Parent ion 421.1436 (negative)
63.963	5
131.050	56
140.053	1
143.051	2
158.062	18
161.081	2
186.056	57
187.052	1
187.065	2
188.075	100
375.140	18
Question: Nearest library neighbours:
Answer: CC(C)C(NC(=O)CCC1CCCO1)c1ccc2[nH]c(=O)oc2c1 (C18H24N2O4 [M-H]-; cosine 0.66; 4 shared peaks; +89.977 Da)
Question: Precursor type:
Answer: [M+HCOO]-
Question: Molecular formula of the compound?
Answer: C19H24N2O4S
Question: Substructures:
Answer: sulfone; urea; benzene ring; piperidine; furan
Question: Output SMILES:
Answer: Cc1c(CNC(=O)N2CCCC3(CCS(=O)(=O)C3)C2)oc2ccccc12
Question: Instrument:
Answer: Bruker timsTOF Pro 2
Question: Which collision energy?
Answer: 40 eV
Question: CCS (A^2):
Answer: 199.6
